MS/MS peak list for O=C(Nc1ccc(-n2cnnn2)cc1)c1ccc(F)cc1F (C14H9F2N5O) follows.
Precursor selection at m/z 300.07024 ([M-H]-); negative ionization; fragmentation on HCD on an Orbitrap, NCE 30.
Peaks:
{"peaks": [[93.01395, 9], [113.02022, 33], [131.04822, 2], [158.03518, 43], [225.04620, 3], [245.05224, 4], [251.04914, 6], [252.05686, 100]]}
